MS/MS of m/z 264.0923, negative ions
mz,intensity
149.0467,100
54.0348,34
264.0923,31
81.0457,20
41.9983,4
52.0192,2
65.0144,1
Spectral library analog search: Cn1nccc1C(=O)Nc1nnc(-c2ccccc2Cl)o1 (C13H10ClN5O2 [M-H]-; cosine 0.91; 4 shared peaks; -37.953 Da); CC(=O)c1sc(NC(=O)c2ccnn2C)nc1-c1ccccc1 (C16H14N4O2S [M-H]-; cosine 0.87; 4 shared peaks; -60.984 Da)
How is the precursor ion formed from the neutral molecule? [M-H]-
Formula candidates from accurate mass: C11H15N5OS (-0.6 ppm), C10H17ClFN3O2 (+0.9 ppm), C12H21Cl2NO (-1.7 ppm); 9 CHNOPSFCl formulas within 5 ppm
What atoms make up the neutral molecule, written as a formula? C11H15N5OS
Main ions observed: 81.0457 C4H5N2-, 41.9983 CNO-
Substructures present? amide; pyrazole
Title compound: 1-methyl-N-[5-(2-methylpropyl)-1,3,4-thiadiazol-2-yl]-1H-pyrazole-5-carboxamide
SMILES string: CC(C)Cc1nnc(NC(=O)c2ccnn2C)s1
MS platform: Orbitrap ID-X, MSn scans merged into one pseudo-MS2
Which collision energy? NCE 20/40/45/60 merged
